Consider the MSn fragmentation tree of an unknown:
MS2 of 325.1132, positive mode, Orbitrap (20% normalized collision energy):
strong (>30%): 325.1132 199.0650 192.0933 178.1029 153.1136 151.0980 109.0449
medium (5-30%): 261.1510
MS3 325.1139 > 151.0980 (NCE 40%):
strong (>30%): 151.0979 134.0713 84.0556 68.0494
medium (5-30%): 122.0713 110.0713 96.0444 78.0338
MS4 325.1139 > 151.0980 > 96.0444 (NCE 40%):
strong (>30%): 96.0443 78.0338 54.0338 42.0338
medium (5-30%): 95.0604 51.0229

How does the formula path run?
C14H18FN4O2S+ -(C7H7FO2S)-> C7H11N4+
adduct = [M+H]+
formula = C14H17FN4O2S
name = 3-{1-[(3-FLUOROPHENYL)METHANESULFONYL]PYRROLIDIN-2-YL}-5-METHYL-4H-1,2,4-TRIAZOLE
smiles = Cc1nc(C2CCCN2S(=O)(=O)Cc2cccc(F)c2)n[nH]1
